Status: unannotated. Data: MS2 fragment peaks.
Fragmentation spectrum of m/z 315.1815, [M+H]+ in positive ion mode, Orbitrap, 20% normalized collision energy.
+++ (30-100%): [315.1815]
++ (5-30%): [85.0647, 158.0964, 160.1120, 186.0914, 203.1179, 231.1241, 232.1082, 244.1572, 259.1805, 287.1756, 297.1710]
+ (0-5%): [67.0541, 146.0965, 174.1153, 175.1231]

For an [M+H]+ ion, the uncharged species has mass 315.1815 - 1.0073 = 314.1742 Da.
Searched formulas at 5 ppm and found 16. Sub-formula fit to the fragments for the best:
C17H22N4O2 -0.2 ppm, 100%
C8H24FN8O2P -0.5 ppm, 100%
C9H24ClFN8O -1.1 ppm, 70%
C10H19FN10O +4.7 ppm, 70%
Coverage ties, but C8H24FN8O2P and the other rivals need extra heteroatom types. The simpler C17H22N4O2 is right (-0.2 ppm; RDBE 9).
Assigned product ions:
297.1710 C17H21N4O+, loss of water (H2O)
231.1241 C12H15N4O+, loss of C5H8O
85.0647 C5H9O+, loss of C12H14N4O
Structural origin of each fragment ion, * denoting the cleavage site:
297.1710 *CCCC(*)CNC(=O)c1nnn(-c2c(C)cccc2C)c1C
231.1241 *NC(=O)c1nnn(-c2c(C)cccc2C)c1C
85.0647 *CC1CCCO1
The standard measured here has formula C17H22N4O2 and structure Cc1cccc(C)c1-n1nnc(C(=O)NCC2CCCO2)c1C.
